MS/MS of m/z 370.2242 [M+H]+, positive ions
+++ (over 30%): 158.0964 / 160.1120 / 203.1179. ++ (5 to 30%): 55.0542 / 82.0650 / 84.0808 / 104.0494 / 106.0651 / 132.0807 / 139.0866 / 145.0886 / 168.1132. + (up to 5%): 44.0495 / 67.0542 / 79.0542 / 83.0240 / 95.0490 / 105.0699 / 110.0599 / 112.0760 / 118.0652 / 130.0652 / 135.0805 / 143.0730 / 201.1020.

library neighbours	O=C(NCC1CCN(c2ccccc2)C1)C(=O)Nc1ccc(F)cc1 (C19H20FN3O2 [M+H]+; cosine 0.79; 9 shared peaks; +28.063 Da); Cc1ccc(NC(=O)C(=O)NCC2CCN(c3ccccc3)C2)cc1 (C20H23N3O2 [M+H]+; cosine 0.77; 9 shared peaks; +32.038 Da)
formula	C20H27N5O2
fragments	203.1179 C12H15N2O+, 160.1120 C11H14N+, 158.0964 C11H12N+, 139.0866 C7H11N2O+, 106.0651 C7H8N+
smiles	Cc1noc(C2CCCN(C(=O)NCC3CCN(c4ccccc4)C3)C2)n1
instrument	Orbitrap ID-X
collision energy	NCE 60%
